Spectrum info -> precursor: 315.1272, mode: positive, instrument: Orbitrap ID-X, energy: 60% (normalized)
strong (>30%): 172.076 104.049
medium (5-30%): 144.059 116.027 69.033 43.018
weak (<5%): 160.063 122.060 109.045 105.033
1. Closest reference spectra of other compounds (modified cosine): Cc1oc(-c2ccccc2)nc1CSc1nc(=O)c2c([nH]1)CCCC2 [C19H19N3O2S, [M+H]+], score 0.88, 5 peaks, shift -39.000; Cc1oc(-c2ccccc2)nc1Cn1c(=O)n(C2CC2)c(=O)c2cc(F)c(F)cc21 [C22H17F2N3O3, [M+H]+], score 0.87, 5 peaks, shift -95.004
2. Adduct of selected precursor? [M+H]+
3. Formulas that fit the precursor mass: C16H18N4OS (-0.7 ppm), C10H17F3N4O4 (-0.8 ppm), C11H22O10 (-4.4 ppm); 22 CHNOPSFCl formulas within 5 ppm
4. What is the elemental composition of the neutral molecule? C16H18N4OS
5. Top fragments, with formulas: 172.076 C11H10NO+, 144.059 C5H10N3S+, 116.027 C3H6N3S+
6. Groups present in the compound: thioether, benzene ring
7. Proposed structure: n1(CC)c(C)nnc1SCc1nc(-c2ccccc2)oc1C
